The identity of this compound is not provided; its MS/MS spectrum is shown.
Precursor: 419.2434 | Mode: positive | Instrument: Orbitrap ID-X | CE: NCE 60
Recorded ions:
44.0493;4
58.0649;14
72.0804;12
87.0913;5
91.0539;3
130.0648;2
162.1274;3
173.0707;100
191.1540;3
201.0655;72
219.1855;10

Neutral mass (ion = [M+H]+): 419.2434 - 1.0073 = 418.2361 Da.
Against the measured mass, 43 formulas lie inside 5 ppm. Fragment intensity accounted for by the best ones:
C25H30N4O2 -1.8 ppm, 100%
C18H27FN10O +1.9 ppm, 69%
C17H32ClFN8O -2.5 ppm, 55%
C22H31FN4O3 -4.5 ppm, 100%
Coverage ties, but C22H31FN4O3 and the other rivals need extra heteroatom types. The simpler C25H30N4O2 is right (-1.8 ppm; RDBE 13).
Assigned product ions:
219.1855 C14H23N2+, loss of C11H8N2O2
201.0655 C11H9N2O2+, loss of C14H22N2
173.0707 C10H9N2O+, loss of C15H22N2O
91.0539 C7H7+, loss of C18H24N4O2; benzyl/tropylium
72.0804 C4H10N+, loss of C21H21N3O2
58.0649 C3H8N+, loss of C22H23N3O2
44.0493 C2H6N+, loss of C23H25N3O2
Taken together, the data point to O=C(CCc1nc2ccccc2c(=O)[nH]1)N1CCCN(CCCc2ccccc2)CC1 (C25H30N4O2).
